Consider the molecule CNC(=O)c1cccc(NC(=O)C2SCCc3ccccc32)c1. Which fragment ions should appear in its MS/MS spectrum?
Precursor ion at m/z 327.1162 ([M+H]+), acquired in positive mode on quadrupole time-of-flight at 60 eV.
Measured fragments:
M/Z:
91.055,94.066,105.070,115.055,134.019,149.042
RA:
54,29,27,1000,136,287
